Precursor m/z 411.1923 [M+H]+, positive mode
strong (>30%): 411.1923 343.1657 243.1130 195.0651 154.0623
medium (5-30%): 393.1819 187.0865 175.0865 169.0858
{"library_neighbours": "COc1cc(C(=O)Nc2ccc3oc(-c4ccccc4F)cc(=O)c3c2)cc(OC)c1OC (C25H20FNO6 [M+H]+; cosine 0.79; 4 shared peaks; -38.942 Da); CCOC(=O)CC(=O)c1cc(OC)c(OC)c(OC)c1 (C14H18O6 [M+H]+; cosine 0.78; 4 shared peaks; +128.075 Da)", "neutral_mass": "410.1842", "formula": "C23H26N2O5", "fragments": "343.1657 C19H23N2O4+, 243.1130 C14H15N2O2+, 195.0651 C10H11O4+, 169.0858 C9H13O3+, 154.0623 C8H10O3+", "rdbe": "12", "groups": "amide; methoxy; benzene ring", "smiles": "COc1cc(C(=O)Nc2ccc3c(c2)N(C(=O)C2CC2)CCC3)cc(OC)c1OC", "instrument": "Orbitrap ID-X", "collision_energy": "NCE 30%"}
